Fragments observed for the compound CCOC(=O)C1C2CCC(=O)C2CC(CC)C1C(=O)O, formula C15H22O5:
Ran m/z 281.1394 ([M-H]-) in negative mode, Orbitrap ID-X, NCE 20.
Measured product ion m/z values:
m/z 235.0965 rel 999 ann C13H15O4- | m/z 281.1384 rel 109 ann C15H21O5- | m/z 191.1068 rel 100 ann C12H15O2- | m/z 163.1119 rel 54 ann C11H15O-
